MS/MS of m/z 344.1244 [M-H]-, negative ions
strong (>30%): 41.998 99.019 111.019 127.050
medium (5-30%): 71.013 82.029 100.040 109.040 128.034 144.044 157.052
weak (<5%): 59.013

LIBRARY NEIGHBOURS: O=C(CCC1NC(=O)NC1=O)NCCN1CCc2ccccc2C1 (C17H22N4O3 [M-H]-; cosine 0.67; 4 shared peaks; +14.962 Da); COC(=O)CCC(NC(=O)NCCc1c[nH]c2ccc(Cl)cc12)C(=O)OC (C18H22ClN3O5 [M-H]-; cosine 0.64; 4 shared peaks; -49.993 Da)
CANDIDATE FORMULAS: C12H20ClN7O3 (+0.2 ppm), C20H24ClNS (-0.4 ppm), C17H19N3O5 (-2.3 ppm), C9H21ClFN7O4 (-3.1 ppm); 31 CHNOPSFCl formulas within 5 ppm
FORMULA: C17H19N3O5
FRAGMENTS: 144.044 C9H6NO-; 127.050 C5H7N2O2-; 111.019 C4H3N2O2-; 100.040 C4H6NO2-; 99.019 C3H3N2O2-; 82.029 C4H4NO-; 71.013 C3H3O2-; 41.998 CNO-
DIAGNOSTIC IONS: 59.013 = acetate or sugar cross-ring ion, 41.998 = cyanate
CLASS: Azolidines
GROUPS: carboxylic acid; imide; methoxy; urea; benzene ring; indole
SMILES: COc1ccc2[nH]cc(CCN3C(=O)NC(CCC(=O)O)C3=O)c2c1
INSTRUMENT: Orbitrap ID-X
COLLISION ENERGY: 60% (normalized)
